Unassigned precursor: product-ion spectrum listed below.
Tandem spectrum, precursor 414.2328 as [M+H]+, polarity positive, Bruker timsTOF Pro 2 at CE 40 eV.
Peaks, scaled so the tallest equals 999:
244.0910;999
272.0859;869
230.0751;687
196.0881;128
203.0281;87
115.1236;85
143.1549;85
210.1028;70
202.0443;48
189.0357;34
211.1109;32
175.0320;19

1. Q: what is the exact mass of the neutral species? 413.2249
2. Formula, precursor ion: C22H32N5OS+
3. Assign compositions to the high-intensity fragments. 272.0859 C14H14N3OS+, 244.0910 C13H14N3S+, 230.0751 C12H12N3S+, 203.0281 C10H7N2OS+, 202.0443 C10H8N3S+, 196.0881 C12H10N3+, 143.1549 C8H19N2+, 115.1236 C6H15N2+
4. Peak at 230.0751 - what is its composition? C12H12N3S+
5. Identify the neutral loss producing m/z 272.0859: C8H18N2
6. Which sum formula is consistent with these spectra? C22H31N5OS
7. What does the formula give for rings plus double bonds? 10
8. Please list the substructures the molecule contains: amide; tertiary amine; thioether; benzene ring; pyrrolidine
9. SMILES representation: CCN(CC)C1CCN(C(=O)CSc2nc3ccccc3nc2N2CCCC2)C1
10. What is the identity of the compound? 1-[3-(diethylamino)pyrrolidin-1-yl]-2-{[3-(pyrrolidin-1-yl)quinoxalin-2-yl]sulfanyl}ethan-1-one
